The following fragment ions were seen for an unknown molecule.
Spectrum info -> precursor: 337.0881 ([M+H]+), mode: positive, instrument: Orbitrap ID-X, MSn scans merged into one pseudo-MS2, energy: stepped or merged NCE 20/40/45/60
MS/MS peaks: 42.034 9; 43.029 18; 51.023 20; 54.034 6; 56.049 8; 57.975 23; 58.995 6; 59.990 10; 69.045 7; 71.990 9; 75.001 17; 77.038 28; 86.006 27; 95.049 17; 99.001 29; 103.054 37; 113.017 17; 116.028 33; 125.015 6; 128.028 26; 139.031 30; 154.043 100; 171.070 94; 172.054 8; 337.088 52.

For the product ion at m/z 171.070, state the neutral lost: C9H7ClO. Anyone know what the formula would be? C15H17ClN4OS. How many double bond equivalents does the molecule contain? 9. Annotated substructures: amide; benzene ring; aryl chloride. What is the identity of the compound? 3-(3-Chlorophenyl)-N-[1-(5-methyl-1,3,4-thiadiazol-2-yl)azetidin-3-yl]propanamide. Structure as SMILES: Cc1nnc(N2CC(NC(=O)CCc3cccc(Cl)c3)C2)s1.
